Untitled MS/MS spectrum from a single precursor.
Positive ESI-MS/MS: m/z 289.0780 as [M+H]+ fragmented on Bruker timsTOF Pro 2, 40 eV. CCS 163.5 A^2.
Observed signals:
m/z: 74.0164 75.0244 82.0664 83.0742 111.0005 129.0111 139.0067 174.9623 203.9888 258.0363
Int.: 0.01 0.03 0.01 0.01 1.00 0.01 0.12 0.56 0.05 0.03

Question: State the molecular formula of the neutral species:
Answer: C12H17ClN2O2S
Question: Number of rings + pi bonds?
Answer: 5
Question: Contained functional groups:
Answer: secondary amine; sulfonamide; benzene ring; piperidine; aryl chloride
Question: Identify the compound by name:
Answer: 1-(4-chlorobenzenesulfonyl)-N-methylpiperidin-3-amine
Question: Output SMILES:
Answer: CNC1CCCN(S(=O)(=O)c2ccc(Cl)cc2)C1
